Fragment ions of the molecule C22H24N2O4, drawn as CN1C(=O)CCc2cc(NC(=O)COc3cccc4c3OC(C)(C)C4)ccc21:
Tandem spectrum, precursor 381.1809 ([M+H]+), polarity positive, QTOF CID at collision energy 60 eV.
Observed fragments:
{"masses": [77.0395, 91.0550, 117.0585, 132.0814, 133.0767, 135.0448, 135.0924, 146.0950, 147.0689, 147.0927, 149.0608, 160.0762, 161.0716, 174.0873, 175.0893, 176.0952, 189.1028, 199.0873, 202.0740, 217.0977],
 "heights": [3, 3, 4, 6, 17, 9, 3, 14, 3, 12, 4, 20, 35, 37, 49, 41, 11, 3, 24, 100],
 "ann": ["C6H5+", "C7H7+", "C8H7N+", "C9H10N+", "C8H9N2+", "C8H7O2+", "C8H11N2+", "", "C9H9NO+", "C9H11N2+", "C9H9O2+", "C10H10NO+", "C9H9N2O+", "", "C10H11N2O+", "C10H12N2O+", "C11H13N2O+", "C12H11N2O+", "C11H10N2O2+", "C12H13N2O2+"]}
CCS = 203.2
